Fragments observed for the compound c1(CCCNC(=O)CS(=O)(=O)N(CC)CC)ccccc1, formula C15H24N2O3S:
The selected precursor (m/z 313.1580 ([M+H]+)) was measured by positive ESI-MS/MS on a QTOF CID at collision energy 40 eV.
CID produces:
72.0815	5	C4H10N+
74.0972	38	C4H12N+
86.0970	15
91.0549	100	C7H7+
105.0703	85	C8H9+
106.0656	22
115.0548	5	C9H7+
117.0704	36	C9H9+
119.0859	6	C9H11+
131.0495	5
131.0859	24
134.0969	8	C9H12N+
136.0430	14	C4H10NO2S+
136.1129	7	C9H14N+
144.0813	9	C10H10N+
162.0917	12	C10H12NO+
Collision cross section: 168.3
